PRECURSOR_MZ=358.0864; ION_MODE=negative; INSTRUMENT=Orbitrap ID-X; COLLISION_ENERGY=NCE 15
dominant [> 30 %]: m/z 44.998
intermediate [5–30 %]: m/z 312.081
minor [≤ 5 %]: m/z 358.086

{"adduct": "[M+HCOO]-", "formula": "C16H15N3O2S", "smiles": "O=C(NCc1ccnc(-c2ccco2)c1)NCc1cccs1"}
